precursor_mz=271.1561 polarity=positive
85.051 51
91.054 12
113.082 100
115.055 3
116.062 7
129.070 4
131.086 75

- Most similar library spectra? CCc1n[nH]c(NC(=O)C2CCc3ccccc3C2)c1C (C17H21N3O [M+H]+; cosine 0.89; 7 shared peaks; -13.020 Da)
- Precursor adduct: [M+H]+
- Which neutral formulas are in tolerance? C15H18N4O (+2.8 ppm), C13H23N2O2P (-3.3 ppm), C11H23FO6 (+3.5 ppm); 16 CHNOPSFCl formulas within 10 ppm
- Elemental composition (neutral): C15H18N4O
- Translate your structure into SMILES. CCn1cnnc1NC(=O)Cc1ccc2c(c1)CCC2
- MS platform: Bruker timsTOF Pro 2
- CE: 40 eV
- CCS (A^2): 162.1
